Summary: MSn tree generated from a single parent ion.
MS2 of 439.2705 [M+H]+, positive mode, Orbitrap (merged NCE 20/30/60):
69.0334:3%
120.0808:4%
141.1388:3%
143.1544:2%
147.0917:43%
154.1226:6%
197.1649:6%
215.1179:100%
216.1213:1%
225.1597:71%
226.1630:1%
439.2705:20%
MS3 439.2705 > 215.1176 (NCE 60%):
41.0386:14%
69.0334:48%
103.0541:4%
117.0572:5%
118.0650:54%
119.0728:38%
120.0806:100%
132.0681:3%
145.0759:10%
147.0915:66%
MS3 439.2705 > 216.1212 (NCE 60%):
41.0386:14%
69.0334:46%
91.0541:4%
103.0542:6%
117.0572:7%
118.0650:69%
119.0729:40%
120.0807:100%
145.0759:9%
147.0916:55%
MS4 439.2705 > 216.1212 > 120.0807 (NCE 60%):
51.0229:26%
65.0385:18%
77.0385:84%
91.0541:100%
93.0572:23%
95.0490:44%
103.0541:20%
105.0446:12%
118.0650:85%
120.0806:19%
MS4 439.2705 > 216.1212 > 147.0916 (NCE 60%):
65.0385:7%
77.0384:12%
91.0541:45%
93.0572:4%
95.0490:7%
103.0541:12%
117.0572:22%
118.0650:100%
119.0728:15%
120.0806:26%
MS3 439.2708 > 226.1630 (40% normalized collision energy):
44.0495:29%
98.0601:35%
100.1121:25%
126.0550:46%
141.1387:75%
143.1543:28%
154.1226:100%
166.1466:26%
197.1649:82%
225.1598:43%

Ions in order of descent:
C25H35N4O3+ -(C12H20N2O2)-> C13H15N2O+
FORMULA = C25H34N4O3
NAME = 4-(4-BUTYLPIPERAZINE-1-CARBONYL)-1-(1-CYCLOPROPANECARBONYL-2,3-DIHYDRO-1H-INDOL-5-YL)PYRROLIDIN-2-ONE
SMILES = CCCCN1CCN(C(=O)C2CC(=O)N(c3ccc4c(c3)CCN4C(=O)C3CC3)C2)CC1
